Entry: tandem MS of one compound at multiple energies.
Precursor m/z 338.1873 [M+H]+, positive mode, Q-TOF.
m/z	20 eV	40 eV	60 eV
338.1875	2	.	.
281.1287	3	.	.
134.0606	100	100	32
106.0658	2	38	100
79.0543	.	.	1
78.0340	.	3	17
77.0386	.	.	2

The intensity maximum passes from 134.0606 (C8H8NO+) at low energy to 106.0658 (C7H8N+) at high energy.
1. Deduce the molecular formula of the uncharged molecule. C20H23N3O2
2. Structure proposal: O=C(CCc1ccccn1)NC(Cc1ccccc1)C(=O)NC1CC1
3. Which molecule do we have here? N-cyclopropyl-3-phenyl-2-[3-(pyridin-2-yl)propanamido]propanamide
